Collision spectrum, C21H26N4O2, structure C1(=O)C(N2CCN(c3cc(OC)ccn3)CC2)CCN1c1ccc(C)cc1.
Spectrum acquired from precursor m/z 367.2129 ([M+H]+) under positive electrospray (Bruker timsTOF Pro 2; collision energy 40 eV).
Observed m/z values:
strong (>30%): 151.087 [C8H11N2O+]
medium (5-30%): 177.103 [C10H13N2O+] 120.082 [C8H10N+]
weak (<5%): 108.045 [C6H6NO+] 217.134 [C13H17N2O+] 174.092 [C11H12NO+] 187.124 [C12H15N2+] 136.064 [C7H8N2O+] 220.146 [C12H18N3O+]
